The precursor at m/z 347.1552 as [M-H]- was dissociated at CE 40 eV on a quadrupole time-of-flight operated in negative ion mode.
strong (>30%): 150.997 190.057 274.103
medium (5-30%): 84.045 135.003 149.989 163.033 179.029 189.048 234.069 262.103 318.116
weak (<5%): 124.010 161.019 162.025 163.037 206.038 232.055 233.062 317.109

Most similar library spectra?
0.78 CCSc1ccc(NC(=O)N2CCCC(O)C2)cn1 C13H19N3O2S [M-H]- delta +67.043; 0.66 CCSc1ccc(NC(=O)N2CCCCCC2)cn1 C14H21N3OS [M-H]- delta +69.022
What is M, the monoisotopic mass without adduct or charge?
348.1620
From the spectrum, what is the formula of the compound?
C17H24N4O2S
Report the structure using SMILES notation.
C1CCC(=O)N1C1CCCN(C(=O)Nc2ccc(SCC)nc2)C1
